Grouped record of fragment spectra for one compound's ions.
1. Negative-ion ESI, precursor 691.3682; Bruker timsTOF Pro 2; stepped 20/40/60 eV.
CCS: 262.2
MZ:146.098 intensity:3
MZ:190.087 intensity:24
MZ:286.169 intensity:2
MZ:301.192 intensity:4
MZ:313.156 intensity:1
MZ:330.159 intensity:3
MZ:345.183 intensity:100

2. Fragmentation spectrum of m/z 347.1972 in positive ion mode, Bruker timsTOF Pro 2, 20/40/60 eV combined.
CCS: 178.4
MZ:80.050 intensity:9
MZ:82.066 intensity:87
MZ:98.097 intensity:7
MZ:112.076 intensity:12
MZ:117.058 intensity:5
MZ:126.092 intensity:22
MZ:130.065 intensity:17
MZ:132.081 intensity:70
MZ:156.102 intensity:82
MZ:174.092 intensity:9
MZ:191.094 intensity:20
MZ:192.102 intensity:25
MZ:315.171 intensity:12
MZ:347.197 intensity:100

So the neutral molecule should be 346.1877 from 691.3682 as [2M-H]-; 346.1899 from 347.1972 as [M+H]+.
Composition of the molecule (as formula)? C19H26N2O4. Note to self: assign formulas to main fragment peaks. from the [M+H]+ precursor, 192.102 C11H14NO2+, 156.102 C8H14NO2+, 132.081 C9H10N+, 126.092 C7H12NO+, 82.066 C5H8N+. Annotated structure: CON1CCC(CC(=O)N2CCC(CC(=O)O)c3ccccc32)CC1. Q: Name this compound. 2-{1-[2-(1-methoxypiperidin-4-yl)acetyl]-1,2,3,4-tetrahydroquinolin-4-yl}acetic acid.
